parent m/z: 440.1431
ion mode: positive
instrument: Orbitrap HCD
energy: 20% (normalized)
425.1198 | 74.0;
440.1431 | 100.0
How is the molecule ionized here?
[M+H]+
Computed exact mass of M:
439.1354
What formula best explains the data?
C26H21N3O2S
Main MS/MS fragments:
425.1198 C25H19N3O2S+
Structural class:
Azoles / Imidazoles
2D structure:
COc1ccc2cc(-c3nc(-c4ccc([S+](C)[O-])cc4)[nH]c3-c3ccncc3)ccc2c1
